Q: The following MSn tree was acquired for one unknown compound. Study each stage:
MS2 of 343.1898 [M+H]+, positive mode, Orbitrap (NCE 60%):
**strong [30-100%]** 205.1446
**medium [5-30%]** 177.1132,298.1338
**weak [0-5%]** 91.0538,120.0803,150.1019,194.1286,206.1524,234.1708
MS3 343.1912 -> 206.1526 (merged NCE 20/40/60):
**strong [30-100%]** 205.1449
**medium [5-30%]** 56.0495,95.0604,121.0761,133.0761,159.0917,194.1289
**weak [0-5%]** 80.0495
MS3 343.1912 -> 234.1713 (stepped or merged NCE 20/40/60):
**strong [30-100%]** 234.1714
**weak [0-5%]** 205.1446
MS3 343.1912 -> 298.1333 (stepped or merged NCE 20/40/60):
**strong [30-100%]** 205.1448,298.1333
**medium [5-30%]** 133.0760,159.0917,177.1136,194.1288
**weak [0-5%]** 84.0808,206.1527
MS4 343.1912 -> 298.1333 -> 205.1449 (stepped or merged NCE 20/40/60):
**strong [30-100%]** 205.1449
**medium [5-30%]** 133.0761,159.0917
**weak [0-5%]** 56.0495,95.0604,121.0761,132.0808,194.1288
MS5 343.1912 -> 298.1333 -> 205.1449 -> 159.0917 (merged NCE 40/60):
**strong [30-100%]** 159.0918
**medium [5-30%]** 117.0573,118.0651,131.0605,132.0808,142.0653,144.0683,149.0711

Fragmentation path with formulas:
C14H27N6O2S+ -(C3H9N2O2S)-> C11H18N4+
C14H27N6O2S+ -(C2H7NO2S)-> C12H20N5+
C14H27N6O2S+ -(C2H7N)-> C12H20N5O2S+ -(CH3NO2S)-> C11H17N4+ -(CH6N2)-> C10H11N2+
What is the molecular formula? C14H26N6O2S
State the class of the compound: Organonitrogen compounds / Amines
Annotation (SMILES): n1c(C)cc(N2CCCCC2)nc1NCCNS(=O)(=O)N(C)C
